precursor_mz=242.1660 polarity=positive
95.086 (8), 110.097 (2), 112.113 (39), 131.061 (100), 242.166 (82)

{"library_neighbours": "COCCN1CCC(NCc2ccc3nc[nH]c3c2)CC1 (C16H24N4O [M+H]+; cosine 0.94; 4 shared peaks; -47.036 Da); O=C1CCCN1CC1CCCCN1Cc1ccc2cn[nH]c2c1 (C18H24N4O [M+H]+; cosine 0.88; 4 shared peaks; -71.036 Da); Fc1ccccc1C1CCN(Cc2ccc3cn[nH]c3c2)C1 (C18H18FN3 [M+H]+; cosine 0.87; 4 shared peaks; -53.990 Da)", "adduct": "[M+H]+", "candidate_formulas": "C12H20FN3O (-1.3 ppm), C15H19N3 (+3.4 ppm), C14H24ClN (-4.2 ppm), C9H21F2N3O2 (-6.1 ppm)", "formula": "C15H19N3", "rdbe": "8", "smiles": "c1ccc2c(CN3CCCC3C3CC3)n[nH]c2c1", "name": "3-[(2-cyclopropylpyrrolidin-1-yl)methyl]-1H-indazole", "instrument": "Bruker timsTOF Pro 2", "collision_energy": "20 eV", "ccs": "156.5"}
